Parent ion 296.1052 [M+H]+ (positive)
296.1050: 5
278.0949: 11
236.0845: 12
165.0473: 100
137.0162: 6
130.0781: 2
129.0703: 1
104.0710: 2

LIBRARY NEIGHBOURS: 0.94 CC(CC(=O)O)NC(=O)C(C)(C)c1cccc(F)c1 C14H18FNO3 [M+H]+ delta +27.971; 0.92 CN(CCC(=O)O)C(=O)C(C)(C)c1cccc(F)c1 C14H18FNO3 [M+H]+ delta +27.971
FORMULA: C15H18ClNO3
FRAGMENTS: 278.0949 C15H17ClNO2+, 236.0845 C13H15ClNO+, 165.0473 C10H10Cl+, 137.0162 C8H6Cl+
SMILES: C(=O)(O)CC(C)NC(=O)C1(c2ccc(Cl)cc2)CCC1
INSTRUMENT: Bruker timsTOF Pro 2
COLLISION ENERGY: 20 eV
CCS: 166.9
